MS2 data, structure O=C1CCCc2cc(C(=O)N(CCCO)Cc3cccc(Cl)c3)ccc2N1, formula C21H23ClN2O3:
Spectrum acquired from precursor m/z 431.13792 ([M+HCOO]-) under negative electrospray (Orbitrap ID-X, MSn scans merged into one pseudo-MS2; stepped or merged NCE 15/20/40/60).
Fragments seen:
44.99768 | 42 / 118.06596 | 2 / 125.01620 | 3 / 160.07632 | 27 / 166.00610 | 3 / 188.07139 | 3 / 204.06629 | 6 / 229.09777 | 3 / 327.09010 | 11 / 385.13228 | 100
